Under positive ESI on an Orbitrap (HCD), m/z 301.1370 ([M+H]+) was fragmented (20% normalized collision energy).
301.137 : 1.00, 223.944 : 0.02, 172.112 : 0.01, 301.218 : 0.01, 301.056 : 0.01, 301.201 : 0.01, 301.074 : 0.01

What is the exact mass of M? 300.1296. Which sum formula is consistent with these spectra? C17H20N2OS.
